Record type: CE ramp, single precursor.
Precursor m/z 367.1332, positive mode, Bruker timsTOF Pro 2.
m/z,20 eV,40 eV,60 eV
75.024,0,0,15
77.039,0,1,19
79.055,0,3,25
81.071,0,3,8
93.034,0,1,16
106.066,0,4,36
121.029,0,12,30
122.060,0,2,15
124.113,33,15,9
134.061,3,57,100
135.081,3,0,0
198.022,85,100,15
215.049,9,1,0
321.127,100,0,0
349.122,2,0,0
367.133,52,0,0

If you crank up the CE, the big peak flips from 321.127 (C16H21N2O3S+) to 134.061 (C8H8NO+).
ADDUCT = [M+H]+
FRAGMENTS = 321.127 C16H21N2O3S+; 198.022 C8H8NO3S+; 134.061 C8H8NO+; 124.113 C8H14N+; 122.060 C7H8NO+; 121.029 C7H5O2+; 106.066 C7H8N+; 93.034 C6H5O+
FORMULA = C17H22N2O5S
SMILES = CNS(=O)(=O)c1ccc(C(=O)N2C(C(=O)O)CC3CCCCC32)cc1
NAME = 1-[4-(methylsulfamoyl)benzoyl]-octahydro-1H-indole-2-carboxylic acid
